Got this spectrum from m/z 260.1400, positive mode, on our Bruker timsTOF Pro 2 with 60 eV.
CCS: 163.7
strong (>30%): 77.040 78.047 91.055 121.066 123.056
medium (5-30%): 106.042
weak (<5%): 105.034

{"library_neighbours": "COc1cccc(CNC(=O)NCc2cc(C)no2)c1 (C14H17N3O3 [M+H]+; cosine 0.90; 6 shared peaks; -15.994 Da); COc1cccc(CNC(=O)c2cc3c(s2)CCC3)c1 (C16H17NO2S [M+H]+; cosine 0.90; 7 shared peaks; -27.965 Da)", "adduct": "[M+H]+", "formula": "C14H17N3O2", "precursor_ion": "C14H18N3O2+", "fragments": "123.056 C6H7N2O+, 91.055 C7H7+, 78.047 C6H6+", "rdbe": "8", "smiles": "COc1cccc(CNC(=O)c2cc(C)n(C)n2)c1"}
